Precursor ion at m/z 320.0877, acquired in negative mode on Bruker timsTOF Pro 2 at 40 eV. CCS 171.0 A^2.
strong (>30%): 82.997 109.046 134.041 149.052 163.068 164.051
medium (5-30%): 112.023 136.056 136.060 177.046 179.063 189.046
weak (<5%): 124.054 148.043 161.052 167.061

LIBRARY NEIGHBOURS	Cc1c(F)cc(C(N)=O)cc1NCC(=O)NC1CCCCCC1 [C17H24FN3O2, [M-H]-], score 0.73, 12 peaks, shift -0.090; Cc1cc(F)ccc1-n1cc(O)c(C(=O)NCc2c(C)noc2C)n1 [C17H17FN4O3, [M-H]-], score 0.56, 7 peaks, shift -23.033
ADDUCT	[M-H]-
CANDIDATE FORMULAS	C15H13F6N (-0.8 ppm), C15H16FN3O2S (+0.8 ppm), C14H18ClF2NO3 (+2.0 ppm), C14H15N3O6 (-3.5 ppm), C10H11N9O4 (+4.9 ppm); 61 CHNOPSFCl formulas within 10 ppm
FORMULA	C15H16FN3O2S
PRECURSOR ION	C15H15FN3O2S-
SMILES	Cc1c(F)cc(C(N)=O)cc1NCC(=O)NCc1cccs1
NAME	3-fluoro-4-methyl-5-[({[(thiophen-2-yl)methyl]carbamoyl}methyl)amino]benzamide
